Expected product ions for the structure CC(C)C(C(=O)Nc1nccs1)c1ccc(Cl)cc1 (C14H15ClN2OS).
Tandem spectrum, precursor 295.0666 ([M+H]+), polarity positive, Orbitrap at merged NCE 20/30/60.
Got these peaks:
# TALL [30-100%]
101.0168 [C3H5N2S+], 125.0152 [C7H6Cl+]
# MEDIUM [5-30%]
167.0625 [C10H12Cl+], 174.9854, 295.0673 [C14H16ClN2OS+], 61.0105
# SHORT [0-5%]
79.0211, 156.9749, 139.0309, 58.9948
